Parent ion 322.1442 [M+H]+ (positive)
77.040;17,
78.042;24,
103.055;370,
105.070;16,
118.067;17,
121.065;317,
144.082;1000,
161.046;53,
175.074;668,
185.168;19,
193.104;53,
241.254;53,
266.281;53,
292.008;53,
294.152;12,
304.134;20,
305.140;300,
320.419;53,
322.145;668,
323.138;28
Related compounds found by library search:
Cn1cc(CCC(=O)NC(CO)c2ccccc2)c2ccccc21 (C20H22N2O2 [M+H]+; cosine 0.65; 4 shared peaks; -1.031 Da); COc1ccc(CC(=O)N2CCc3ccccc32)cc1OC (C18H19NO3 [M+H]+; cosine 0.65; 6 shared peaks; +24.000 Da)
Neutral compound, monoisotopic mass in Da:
321.1365
What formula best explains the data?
C20H19NO3
Connectivity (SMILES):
Cc1ccc(C)c(NC(=O)c2cc(=O)c3cc(C)cc(C)c3o2)c1
Instrument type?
Bruker timsTOF Pro 2
Energy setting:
stepped 20/40/60 eV
Collision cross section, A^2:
173.4
